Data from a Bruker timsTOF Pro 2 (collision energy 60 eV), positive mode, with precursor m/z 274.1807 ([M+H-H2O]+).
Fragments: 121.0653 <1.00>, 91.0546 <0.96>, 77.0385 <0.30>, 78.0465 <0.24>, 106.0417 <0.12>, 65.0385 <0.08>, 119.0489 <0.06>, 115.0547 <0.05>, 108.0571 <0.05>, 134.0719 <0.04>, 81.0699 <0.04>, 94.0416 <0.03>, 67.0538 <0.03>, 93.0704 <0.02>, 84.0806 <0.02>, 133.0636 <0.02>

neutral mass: 291.1834
formula: C17H25NO3
precursor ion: C17H24NO2+
diagnostic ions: 91.0546 = benzyl/tropylium, 77.0385 = phenyl
smiles: COc1cccc(CC(C)NC(=O)CC2(O)CCCC2)c1
